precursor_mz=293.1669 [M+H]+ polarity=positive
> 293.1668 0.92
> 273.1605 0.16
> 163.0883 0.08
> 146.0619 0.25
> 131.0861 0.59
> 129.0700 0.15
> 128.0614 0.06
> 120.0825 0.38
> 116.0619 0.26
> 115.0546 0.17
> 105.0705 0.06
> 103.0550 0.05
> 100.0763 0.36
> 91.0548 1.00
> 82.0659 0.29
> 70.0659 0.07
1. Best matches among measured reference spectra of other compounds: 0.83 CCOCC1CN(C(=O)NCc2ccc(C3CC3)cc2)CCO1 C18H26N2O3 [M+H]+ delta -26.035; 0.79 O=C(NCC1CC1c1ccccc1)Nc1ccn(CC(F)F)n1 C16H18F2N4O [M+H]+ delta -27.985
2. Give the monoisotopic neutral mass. 292.1587
3. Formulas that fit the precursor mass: C14H26FO3P (-2.5 ppm), C16H21FN2O2 (+3.1 ppm), C11H22ClFN6 (+6.1 ppm), C11H19F3N6 (-9.3 ppm); 15 CHNOPSFCl formulas within 10 ppm
4. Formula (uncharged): C16H21FN2O2
5. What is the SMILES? C1N(C(=O)NC2CC(c3ccccc3)C2)CCC1(F)CO
6. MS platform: Bruker timsTOF Pro 2
7. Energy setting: stepped 20/40/60 eV
8. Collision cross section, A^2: 178.3
